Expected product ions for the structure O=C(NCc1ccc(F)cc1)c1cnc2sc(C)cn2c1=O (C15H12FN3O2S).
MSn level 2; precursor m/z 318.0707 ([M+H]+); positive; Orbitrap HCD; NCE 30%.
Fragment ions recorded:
109.045 / 100 <C7H6F+>
211.017 / 92
193.007 / 32 <C8H5N2O2S+>
143.027 / 3
